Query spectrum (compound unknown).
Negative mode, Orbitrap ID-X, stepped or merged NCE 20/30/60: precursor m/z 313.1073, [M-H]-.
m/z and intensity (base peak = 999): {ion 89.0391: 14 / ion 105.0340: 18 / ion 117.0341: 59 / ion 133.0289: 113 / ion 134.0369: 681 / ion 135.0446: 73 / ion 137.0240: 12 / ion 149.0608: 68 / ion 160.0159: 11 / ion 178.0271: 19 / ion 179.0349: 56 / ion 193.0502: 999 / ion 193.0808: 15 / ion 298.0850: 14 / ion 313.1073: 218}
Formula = C18H18O5
Smiles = COc1cc(C=CC(=O)OCCc2ccc(O)cc2)ccc1O
Name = p-Hydroxyphenethyl trans-ferulate
